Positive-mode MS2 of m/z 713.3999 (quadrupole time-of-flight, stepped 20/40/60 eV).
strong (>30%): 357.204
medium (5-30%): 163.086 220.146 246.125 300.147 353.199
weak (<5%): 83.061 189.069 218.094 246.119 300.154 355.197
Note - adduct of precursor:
[2M+H]+
Chemical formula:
C18H24N6O2
Precursor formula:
C36H49N12O4+
Note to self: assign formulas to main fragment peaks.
357.204 C18H25N6O2+; 300.147 C15H18N5O2+; 220.146 C12H18N3O+
Translate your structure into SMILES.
Cc1c(NC(=O)C2CCC(=O)N(C3CC3)C2c2nccn2C)cnn1C
